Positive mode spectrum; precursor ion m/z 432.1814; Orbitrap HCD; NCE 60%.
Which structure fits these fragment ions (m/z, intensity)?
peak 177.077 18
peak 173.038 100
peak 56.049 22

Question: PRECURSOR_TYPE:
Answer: [M+H]+
Question: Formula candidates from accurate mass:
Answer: C15H27F6NO6 (-0.3 ppm), C19H25N7O3S (+0.4 ppm), C15H33N3O7S2 (-4.3 ppm); 70 CHNOPSFCl formulas within 5 ppm
Question: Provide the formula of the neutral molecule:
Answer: C19H25N7O3S
Question: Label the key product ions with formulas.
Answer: 177.077 C8H9N4O+, 173.038 C6H9N2O2S+, 56.049 C3H6N+
Question: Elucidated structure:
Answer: Cc1nn(C)c(C)c1S(=O)(=O)N1CCC(COc2ccc3nnc(C4CC4)n3n2)C1
